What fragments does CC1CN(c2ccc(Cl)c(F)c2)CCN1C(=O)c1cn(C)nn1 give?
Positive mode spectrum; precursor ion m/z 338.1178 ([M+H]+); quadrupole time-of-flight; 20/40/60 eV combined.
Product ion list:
m/z | RelativeIntensity (%) | label
:-: | :-: | :-:
338.119 | 23 | C15H18ClFN5O+
227.073 | 22 | 
184.033 | 13 | C9H8ClFN+
156.002 | 16 | C7H4ClFN+
122.061 | 18 | 
98.061 | 19 | C5H8NO+
84.045 | 100 | C4H6NO+
82.029 | 13 | C4H4NO+
Ion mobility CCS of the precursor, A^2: 178.0
